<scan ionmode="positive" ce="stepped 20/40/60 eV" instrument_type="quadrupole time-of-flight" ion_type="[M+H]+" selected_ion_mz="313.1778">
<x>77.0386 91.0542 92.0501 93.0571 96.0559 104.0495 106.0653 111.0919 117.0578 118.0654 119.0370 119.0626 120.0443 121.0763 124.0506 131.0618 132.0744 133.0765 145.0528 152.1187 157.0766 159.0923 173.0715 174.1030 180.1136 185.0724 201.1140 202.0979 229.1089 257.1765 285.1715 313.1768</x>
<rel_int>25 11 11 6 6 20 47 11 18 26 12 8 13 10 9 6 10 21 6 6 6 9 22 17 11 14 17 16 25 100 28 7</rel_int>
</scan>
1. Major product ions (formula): 229.1089 C12H13N4O+; 173.0715 C10H9N2O+; 118.0654 C8H8N+; 106.0653 C7H8N+; 77.0386 C6H5+
2. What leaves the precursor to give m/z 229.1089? C4H8N2
3. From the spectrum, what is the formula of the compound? C16H20N6O
4. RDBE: 10
5. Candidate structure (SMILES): CC(C)(C)c1nnnn1CC(=O)N(CCC#N)c1ccccc1
6. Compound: 2-(5-tert-butyl-1H-1,2,3,4-tetrazol-1-yl)-N-(2-cyanoethyl)-N-phenylacetamide
